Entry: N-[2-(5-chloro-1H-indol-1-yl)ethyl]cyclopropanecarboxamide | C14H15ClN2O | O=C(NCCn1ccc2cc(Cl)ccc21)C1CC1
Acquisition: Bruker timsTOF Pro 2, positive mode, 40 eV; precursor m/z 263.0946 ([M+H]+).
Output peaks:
             m/z    интенсивность
=================================
         69.0344             11.5
        112.0765            100.0
        143.0732              5.4
        178.0431              6.4
CCS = 156.5
